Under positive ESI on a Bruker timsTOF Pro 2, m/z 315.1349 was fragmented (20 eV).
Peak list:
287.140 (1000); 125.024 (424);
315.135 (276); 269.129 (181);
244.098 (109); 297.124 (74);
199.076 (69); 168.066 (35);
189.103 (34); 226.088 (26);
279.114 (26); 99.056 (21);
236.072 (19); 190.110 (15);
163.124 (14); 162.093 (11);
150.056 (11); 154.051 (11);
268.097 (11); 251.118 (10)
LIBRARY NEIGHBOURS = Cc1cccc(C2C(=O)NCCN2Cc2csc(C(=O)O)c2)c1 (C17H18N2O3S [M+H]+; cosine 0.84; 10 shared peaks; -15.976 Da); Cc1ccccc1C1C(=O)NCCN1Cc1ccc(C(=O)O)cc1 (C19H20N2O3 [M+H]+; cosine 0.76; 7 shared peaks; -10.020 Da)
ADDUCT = [M+H]+
FORMULA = C17H18N2O4
PRECURSOR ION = C17H19N2O4+
SMILES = Cc1cccc(C2C(=O)NCCN2Cc2occc2C(=O)O)c1
